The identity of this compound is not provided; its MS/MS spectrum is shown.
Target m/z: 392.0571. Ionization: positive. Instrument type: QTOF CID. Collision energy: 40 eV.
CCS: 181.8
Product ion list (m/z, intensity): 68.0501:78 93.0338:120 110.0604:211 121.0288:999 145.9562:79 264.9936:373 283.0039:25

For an [M+H]+ ion, the uncharged species has mass 392.0571 - 1.0073 = 391.0498 Da.
Mass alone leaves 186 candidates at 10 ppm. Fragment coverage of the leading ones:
C14H10FN7O4S -0.2 ppm, 100%
C11H15Cl2N9OS +0.2 ppm, 100%
C10H15F2N3O9S +0.3 ppm, 100%
C18H15Cl2N3O3 +2.0 ppm, 100%
Tied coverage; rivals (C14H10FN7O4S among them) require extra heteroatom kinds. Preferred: C18H15Cl2N3O3, +2.0 ppm, RDBE 12.
Given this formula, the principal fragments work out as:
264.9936 C12H7Cl2N2O+, loss of C6H9NO2
145.9562 C5H2Cl2N+, loss of C13H14N2O3
121.0288 C7H5O2+, loss of C11H11Cl2N3O
110.0604 C6H8NO+, loss of C12H8Cl2N2O2
93.0338 C6H5O+, loss of C12H11Cl2N3O2
68.0501 C4H6N+, loss of C14H10Cl2N2O3
Fragment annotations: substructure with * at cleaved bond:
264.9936 *c1cccc(C(=O)Nc2cc(Cl)c(Cl)cn2)c1
145.9562 *c1cc(Cl)c(Cl)cn1
121.0288 *Oc1cccc(C(*)=O)c1
110.0604 *Cc1c(C)noc1C
Hence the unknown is Cc1noc(C)c1COc1cccc(C(=O)Nc2cc(Cl)c(Cl)cn2)c1, corresponding to C18H15Cl2N3O3.
